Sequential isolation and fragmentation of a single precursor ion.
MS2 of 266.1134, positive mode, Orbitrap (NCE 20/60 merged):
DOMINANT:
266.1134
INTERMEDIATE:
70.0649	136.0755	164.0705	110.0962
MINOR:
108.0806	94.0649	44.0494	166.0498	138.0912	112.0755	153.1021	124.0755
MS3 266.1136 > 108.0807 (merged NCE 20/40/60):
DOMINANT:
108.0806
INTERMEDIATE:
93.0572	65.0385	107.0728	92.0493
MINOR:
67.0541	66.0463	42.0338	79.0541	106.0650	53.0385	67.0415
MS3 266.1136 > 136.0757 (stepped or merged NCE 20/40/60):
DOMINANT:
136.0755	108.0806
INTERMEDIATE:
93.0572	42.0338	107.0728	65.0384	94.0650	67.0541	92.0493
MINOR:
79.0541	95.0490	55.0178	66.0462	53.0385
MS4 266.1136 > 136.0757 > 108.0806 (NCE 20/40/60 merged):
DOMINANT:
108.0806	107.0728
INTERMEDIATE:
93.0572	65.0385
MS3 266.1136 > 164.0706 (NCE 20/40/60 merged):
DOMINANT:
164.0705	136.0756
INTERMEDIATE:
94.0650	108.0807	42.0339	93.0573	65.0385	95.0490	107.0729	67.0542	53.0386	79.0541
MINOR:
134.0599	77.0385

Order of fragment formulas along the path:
C12H16N3O4+ -(C5H6N2O4)-> C7H10N+
C12H16N3O4+ -(C4H6N2O3)-> C8H10NO+ -(CO)-> C7H10N+
C12H16N3O4+ -(C3H6N2O2)-> C9H10NO2+
Question: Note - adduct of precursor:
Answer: [M+H]+
Question: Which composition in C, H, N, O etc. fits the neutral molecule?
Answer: C12H15N3O4
Question: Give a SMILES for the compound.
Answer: O=C1NC(=O)C2C(=O)NC(=O)C1C21CCN(C)CC1
